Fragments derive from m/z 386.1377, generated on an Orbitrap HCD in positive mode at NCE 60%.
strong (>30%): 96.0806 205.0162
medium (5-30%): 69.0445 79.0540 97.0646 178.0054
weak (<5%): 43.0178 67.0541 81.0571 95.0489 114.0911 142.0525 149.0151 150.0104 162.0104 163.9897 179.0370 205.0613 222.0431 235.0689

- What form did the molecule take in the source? [M+H]+
- Which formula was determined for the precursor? C19H21ClN5O2+
- Formula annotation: C19H20ClN5O2
- What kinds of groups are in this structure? amide; alcohol; benzene ring; imidazole; pyrazole; aryl chloride
- Predicted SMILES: O=C(NC1CC(Cn2ccnc2)CC1O)c1cn[nH]c1-c1ccc(Cl)cc1
